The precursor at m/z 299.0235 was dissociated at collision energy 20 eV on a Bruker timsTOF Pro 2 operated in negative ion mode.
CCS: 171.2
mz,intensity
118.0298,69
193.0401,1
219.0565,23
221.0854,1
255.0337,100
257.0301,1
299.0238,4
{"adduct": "[M-H]-", "candidate_formulas": "C15H9ClN2O3 (+2.0 ppm), C10H10Cl2N6O (+4.9 ppm), C7H12F4O6S (+5.7 ppm); 71 CHNOPSFCl formulas within 10 ppm", "formula": "C15H9ClN2O3", "smiles": "n1oc(-c2ccccc2C(=O)O)nc1-c1ccccc1Cl"}
